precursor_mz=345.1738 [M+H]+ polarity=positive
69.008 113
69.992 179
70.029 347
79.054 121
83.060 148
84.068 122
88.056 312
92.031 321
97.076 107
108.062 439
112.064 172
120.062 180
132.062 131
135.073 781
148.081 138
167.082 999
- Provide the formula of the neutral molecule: C15H22F2N4O3
- Fragment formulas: 167.082 C8H11N2O2+, 135.073 C5H9F2N2+, 108.062 C4H8F2N+
- Assigned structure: CC(C)(C)c1cc(NC(=O)C(=O)N2CCN(CC(F)F)CC2)no1
- Annotated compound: N-(5-tert-butyl-1,2-oxazol-3-yl)-2-[4-(2,2-difluoroethyl)piperazin-1-yl]-2-oxoacetamide
- Instrument: Bruker timsTOF Pro 2
- CE: 60 eV
- CCS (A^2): 176.5
